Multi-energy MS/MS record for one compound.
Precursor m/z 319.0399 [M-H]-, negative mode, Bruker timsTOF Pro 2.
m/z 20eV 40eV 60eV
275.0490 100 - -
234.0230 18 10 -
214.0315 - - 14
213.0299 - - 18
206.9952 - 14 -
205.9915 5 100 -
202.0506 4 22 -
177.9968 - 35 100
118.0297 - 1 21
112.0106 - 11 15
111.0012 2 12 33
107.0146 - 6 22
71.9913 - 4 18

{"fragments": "275.0490 C13H11N2O3S-, 118.0297 C7H4NO-, 112.0106 C4H4N2S-, 111.0012 C4H3N2S-, 107.0146 C6H3O2-", "formula": "C14H12N2O5S", "name": "2-{[(2,3-dihydro-1,4-benzodioxin-6-yl)formamido]methyl}-1,3-thiazole-4-carboxylic acid", "smiles": "c1cc2c(cc1C(=O)NCc1nc(C(=O)O)cs1)OCCO2"}
